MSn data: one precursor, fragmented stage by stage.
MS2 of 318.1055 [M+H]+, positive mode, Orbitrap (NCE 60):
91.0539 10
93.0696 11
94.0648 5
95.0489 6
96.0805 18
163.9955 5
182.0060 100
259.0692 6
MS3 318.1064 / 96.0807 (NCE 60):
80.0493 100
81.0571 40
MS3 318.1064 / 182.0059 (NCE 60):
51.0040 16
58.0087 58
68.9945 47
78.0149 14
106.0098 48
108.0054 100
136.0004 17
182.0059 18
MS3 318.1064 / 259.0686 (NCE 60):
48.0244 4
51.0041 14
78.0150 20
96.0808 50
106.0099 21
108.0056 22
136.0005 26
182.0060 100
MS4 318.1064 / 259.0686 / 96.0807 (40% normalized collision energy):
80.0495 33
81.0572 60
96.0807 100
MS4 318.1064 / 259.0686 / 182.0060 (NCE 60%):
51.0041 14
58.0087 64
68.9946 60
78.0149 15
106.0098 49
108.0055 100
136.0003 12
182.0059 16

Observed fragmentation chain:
C13H15F3N3O3+, minus C7H5F3N2O3 gives C6H10N+
C13H15F3N3O3+, minus C2H5NO gives C11H10F3N2O2+, minus C5F3NO2 gives C6H10N+
C13H15F3N3O3+, minus C2H5NO gives C11H10F3N2O2+, minus C3H8FN gives C8H2F2NO2+
{"formula": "C13H14F3N3O3", "smiles": "O=C1CCC2CN(C(=O)c3coc(C(F)(F)F)n3)CCC2N1"}
